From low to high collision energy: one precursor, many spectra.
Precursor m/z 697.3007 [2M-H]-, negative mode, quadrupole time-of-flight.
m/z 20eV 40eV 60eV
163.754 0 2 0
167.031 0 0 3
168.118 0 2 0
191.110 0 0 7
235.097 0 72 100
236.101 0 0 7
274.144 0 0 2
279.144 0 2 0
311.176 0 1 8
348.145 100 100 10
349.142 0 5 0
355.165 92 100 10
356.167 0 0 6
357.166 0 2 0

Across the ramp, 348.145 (C18H22NO6-) is the base peak at the low end and 235.097 (C13H15O4-) at the high end.
List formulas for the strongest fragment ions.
348.145 C18H22NO6-; 235.097 C13H15O4-
Formula:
C18H23NO6
2D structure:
COc1cc(C(=O)N2CCOCC2C(=O)O)ccc1OC1CCCC1
Compound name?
4-[4-(cyclopentyloxy)-3-methoxybenzoyl]morpholine-3-carboxylic acid
